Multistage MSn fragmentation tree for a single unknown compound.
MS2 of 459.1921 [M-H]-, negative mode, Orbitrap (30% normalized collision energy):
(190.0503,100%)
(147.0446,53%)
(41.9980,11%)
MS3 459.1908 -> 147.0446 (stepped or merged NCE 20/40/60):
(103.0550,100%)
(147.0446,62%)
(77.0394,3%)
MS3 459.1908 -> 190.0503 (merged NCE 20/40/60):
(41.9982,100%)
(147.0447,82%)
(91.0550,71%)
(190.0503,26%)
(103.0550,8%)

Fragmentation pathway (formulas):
C27H27N2O5- -(C18H20N2O3)-> C9H7O2-
C27H27N2O5- -(C17H19NO2)-> C10H8NO3-
FORMULA: C27H28N2O5
CLASS: Organic acids and derivatives / Carboxylic acids and derivatives
SMILES: COc1cc2c(cc1OC)C(c1ccccc1)N(C(=O)NC(Cc1ccccc1)C(=O)O)CC2
